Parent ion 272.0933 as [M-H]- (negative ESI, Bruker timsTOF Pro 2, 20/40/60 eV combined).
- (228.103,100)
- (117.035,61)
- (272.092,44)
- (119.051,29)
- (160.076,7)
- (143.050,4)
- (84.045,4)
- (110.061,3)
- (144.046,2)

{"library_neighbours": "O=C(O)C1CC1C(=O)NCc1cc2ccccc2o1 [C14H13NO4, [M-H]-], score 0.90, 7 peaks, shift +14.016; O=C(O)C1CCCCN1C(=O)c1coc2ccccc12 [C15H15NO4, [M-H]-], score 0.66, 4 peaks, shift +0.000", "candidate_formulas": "C15H15NO4 (+1.7 ppm), C12H16FNO5 (-2.5 ppm), C8H12F5N5 (-2.6 ppm), C9H20ClNO6 (+9.7 ppm); 25 CHNOPSFCl formulas within 10 ppm", "formula": "C15H15NO4", "precursor_ion": "C15H14NO4-", "neutral_losses": "CO2 (carbon dioxide) to 228.103", "smiles": "CC(NC(=O)C1CC1C(=O)O)c1cc2ccccc2o1", "name": "2-{[1-(1-benzofuran-2-yl)ethyl]carbamoyl}cyclopropane-1-carboxylic acid"}
